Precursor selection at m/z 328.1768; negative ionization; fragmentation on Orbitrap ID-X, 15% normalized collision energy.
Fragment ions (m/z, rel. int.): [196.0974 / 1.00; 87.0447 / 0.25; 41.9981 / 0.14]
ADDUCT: [M-H]-
FORMULA: C16H27NO6
DIAGNOSTIC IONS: 41.9981 = cyanate
CLASS: Amino acids, peptides, and analogues
SMILES: O=C(NCC1(CC(=O)O)CCCCC1)OC(C)OC(=O)C(C)C
NAME: Gabapentin enacarbil
